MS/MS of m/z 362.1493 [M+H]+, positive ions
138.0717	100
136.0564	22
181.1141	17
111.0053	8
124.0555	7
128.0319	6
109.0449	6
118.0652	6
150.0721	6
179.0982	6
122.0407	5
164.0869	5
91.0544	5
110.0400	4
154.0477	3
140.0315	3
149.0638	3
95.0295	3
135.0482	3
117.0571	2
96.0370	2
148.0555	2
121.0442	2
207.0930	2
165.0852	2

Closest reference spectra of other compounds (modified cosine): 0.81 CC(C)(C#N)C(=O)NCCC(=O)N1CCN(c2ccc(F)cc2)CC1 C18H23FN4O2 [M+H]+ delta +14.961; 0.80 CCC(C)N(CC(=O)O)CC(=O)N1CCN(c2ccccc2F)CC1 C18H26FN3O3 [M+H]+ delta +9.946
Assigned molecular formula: C16H19F4N3O2
Fragment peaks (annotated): 181.1141 C10H14FN2+; 138.0717 C8H9FN+; 136.0564 C5H8F2NO+
Rings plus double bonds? 7
Annotated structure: O=C(CC(F)(F)F)NCCC(=O)N1CCN(c2ccc(F)cc2)CC1
Which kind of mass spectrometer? Bruker timsTOF Pro 2
Collision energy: 60 eV
Collision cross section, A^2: 172.1
